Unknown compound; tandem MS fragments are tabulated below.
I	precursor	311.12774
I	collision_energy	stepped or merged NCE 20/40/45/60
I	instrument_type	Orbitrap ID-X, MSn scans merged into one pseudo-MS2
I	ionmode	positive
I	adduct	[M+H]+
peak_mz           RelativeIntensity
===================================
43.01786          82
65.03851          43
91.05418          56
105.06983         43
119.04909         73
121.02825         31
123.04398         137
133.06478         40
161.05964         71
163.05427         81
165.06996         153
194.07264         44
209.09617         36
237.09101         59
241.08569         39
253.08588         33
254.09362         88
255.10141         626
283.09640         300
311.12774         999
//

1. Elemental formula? C19H18O4
2. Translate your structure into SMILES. CCOc1cc(-c2ccc(O)cc2)cc(=O)c2c(C)oc(C)c12
